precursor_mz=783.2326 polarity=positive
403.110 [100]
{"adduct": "[2M+Na]+", "formula": "C18H21FN2O4S", "instrument": "Bruker timsTOF Pro 2", "collision_energy": "60 eV", "ccs": "256.5"}
